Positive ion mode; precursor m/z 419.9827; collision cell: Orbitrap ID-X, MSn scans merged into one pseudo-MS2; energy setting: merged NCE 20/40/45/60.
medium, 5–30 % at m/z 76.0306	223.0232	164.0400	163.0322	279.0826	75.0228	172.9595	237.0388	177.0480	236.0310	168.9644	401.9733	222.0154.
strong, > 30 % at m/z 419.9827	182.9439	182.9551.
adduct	[M+H]+
formula	C17H14BrN3OS2
rdbe	12
groups	ketone, thioether, benzene ring, thiophene, pyrimidine, aryl bromide
smiles	Nc1nc(SCC(=O)c2ccc(Br)cc2)nc2sc3c(c12)CCC3
